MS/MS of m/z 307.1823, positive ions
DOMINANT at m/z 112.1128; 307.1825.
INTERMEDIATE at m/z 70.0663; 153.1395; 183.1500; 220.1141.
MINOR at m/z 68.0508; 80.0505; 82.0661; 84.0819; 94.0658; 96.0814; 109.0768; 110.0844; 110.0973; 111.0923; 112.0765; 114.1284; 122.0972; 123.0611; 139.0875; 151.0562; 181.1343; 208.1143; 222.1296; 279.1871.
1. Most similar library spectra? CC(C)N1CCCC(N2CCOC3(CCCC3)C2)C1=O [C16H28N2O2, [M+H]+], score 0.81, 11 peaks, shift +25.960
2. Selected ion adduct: [M+H]+
3. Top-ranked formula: C17H23FN2O2
4. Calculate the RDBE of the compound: 7
5. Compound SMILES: CC(C)N1CCCC(N2CCOc3cccc(F)c3C2)C1=O
6. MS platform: Bruker timsTOF Pro 2
7. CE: stepped 20/40/60 eV
8. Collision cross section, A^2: 169.0
